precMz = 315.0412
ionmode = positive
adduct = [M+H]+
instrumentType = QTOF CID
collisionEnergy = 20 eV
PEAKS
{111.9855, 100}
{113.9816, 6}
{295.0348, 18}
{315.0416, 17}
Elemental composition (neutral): C13H9F3N2O2S. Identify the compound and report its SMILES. C(=O)(c1cscn1)N1CCOc2ccc(C(F)(F)F)cc21.
